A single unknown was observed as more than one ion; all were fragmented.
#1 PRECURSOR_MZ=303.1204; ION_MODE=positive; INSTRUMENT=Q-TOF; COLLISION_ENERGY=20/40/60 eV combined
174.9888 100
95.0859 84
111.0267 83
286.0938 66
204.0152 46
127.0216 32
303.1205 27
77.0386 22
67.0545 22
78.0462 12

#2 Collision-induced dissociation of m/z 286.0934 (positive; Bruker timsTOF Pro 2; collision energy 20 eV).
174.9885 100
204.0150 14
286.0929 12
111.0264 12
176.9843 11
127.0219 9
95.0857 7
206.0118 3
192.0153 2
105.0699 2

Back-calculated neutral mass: 302.1131 from 303.1204 as [M+H]+, 302.1127 from 286.0934 as [M+H-NH3]+.
FORMULA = C13H22N2O2S2
FRAGMENTS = from the [M+H-NH3]+ precursor, 204.0150 C7H10NO2S2+; 174.9885 C6H7O2S2+; 111.0264 C6H7S+; 95.0857 C7H11+
SMILES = Cc1cc(S(=O)(=O)NCC2(N)CCCCC2)c(C)s1
